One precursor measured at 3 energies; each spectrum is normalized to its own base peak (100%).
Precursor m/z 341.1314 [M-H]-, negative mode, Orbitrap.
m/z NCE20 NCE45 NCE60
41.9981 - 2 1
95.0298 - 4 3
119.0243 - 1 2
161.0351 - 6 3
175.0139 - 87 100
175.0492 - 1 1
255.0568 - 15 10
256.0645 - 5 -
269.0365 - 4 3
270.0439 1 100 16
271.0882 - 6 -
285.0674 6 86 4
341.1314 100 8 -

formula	C19H19FN2O3
smiles	CN1C(=O)C(C)(C)COc2cc(NC(=O)c3cccc(F)c3)ccc21
